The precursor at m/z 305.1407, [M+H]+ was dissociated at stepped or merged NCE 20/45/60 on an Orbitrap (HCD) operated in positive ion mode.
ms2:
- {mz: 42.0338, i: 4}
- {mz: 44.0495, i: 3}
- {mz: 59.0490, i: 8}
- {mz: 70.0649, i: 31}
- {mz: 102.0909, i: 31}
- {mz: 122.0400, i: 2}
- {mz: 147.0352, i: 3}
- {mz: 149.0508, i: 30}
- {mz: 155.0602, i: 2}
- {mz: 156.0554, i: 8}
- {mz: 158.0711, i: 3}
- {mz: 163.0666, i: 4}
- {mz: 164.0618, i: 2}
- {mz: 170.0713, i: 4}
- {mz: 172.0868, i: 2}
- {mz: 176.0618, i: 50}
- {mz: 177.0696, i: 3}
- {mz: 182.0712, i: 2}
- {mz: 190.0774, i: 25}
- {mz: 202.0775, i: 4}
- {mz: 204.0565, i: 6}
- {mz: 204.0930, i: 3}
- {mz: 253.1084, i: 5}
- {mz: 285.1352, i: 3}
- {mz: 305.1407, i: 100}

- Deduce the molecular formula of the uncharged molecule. C15H17FN4O2
- Putative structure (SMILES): COCCN1CCN(c2ncnc3cccc(F)c23)CC1=O
